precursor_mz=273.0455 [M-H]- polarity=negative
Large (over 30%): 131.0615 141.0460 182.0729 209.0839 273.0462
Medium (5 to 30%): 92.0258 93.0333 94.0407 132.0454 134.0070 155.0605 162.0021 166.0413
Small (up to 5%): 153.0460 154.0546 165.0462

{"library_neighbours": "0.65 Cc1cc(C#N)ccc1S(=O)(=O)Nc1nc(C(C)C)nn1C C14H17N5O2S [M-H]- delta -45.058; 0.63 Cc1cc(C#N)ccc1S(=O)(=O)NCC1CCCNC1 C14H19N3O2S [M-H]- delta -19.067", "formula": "C12H10N4O2S", "precursor_ion": "C12H9N4O2S-", "fragments": "162.0021 C8H4NOS-; 134.0070 C7H4NS-; 94.0407 C4H4N3-; 92.0258 C4H2N3-", "rdbe": "10", "smiles": "N#Cc1ccc(S(=O)(=O)Nc2cnccn2)c(C)c1", "name": "4-cyano-2-methyl-N-(pyrazin-2-yl)benzene-1-sulfonamide", "instrument": "Bruker timsTOF Pro 2", "collision_energy": "20/40/60 eV combined", "ccs": "155.8"}
